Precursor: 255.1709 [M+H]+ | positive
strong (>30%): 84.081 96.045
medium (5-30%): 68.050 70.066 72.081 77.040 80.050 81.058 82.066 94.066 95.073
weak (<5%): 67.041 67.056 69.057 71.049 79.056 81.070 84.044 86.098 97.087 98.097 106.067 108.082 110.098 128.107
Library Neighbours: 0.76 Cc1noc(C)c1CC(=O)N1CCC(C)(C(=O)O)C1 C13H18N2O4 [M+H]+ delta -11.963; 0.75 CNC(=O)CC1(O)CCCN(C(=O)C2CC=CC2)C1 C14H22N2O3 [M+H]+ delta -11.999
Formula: C13H22N2O3
Fragments: 96.045 C5H6NO+, 95.073 C6H9N+, 94.066 C6H8N+, 84.081 C5H10N+, 82.066 C5H8N+, 80.050 C5H6N+, 72.081 C4H10N+, 68.050 C4H6N+
Smiles: COCC1CN(Cc2cnoc2C)CC(C)(C)O1
Instrument: Bruker timsTOF Pro 2
Collision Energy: 60 eV
Ccs: 162.3
